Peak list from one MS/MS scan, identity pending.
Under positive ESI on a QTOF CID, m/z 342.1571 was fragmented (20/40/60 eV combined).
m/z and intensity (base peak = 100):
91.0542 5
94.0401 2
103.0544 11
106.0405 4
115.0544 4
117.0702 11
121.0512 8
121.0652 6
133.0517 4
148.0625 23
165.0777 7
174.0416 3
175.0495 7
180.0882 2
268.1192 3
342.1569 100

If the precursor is [M+H]+, then M = 342.1571 - 1.0073 = 341.1498 Da.
43 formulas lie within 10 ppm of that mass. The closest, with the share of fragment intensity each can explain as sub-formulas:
C14H20FN5O4 -0.3 ppm, 94%
C17H19N5O3 +3.0 ppm, 100%
C11H20N9O2P +6.1 ppm, 100%
C12H17F2N9O -7.6 ppm, 100%
Coverage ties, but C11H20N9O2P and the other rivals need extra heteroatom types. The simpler C17H19N5O3 is right (+3.0 ppm; RDBE 11).
Taking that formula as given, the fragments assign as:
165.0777 C7H9N4O+, loss of C10H11NO2
148.0625 C6H6N5+, loss of C11H14O3
121.0652 C8H9O+, loss of C9H11N5O2
117.0702 C9H9+, loss of C8H11N5O3
103.0544 C8H7+, loss of C9H13N5O3
What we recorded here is 1-{3-[4-amino-2-(methoxymethyl)pyrimidin-5-yl]-1,2,4-oxadiazol-5-yl}-3-phenylpropan-2-ol, with formula C17H19N5O3 and SMILES COCc1ncc(-c2noc(CC(O)Cc3ccccc3)n2)c(N)n1.
